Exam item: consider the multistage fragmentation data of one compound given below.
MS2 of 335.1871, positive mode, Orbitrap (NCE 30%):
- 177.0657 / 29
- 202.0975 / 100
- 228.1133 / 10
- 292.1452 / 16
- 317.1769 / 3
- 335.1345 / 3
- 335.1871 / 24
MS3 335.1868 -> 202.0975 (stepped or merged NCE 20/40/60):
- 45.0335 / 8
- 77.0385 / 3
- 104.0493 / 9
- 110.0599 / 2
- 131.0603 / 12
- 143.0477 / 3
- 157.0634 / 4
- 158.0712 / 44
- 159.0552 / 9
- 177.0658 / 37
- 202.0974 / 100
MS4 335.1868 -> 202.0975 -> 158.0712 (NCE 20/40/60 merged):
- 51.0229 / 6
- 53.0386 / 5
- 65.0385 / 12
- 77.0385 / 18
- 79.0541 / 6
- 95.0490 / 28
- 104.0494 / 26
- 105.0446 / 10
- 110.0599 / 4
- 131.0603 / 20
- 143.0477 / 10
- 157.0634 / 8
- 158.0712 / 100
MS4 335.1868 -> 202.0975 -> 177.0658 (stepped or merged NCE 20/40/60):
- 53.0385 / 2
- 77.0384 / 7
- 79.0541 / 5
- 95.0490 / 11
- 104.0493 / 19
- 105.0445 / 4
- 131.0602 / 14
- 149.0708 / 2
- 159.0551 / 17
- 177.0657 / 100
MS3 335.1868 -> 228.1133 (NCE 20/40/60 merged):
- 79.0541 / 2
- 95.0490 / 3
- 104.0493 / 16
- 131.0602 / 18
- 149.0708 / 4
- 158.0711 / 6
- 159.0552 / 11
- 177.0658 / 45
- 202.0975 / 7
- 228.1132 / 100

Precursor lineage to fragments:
C20H23N4O+ -(C9H11N)-> C11H12N3O+ -(C2H4O)-> C9H8N3+
C20H23N4O+ -(C7H9N)-> C13H14N3O+
Q: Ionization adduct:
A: [M+H]+
Q: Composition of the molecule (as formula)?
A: C20H22N4O
Q: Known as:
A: 1-{6-METHYLIMIDAZO[1,2-A]PYRIDINE-2-CARBONYL}-4-(2-METHYLPHENYL)PIPERAZINE
Q: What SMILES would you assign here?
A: Cc1ccc2nc(C(=O)N3CCN(c4ccccc4C)CC3)cn2c1
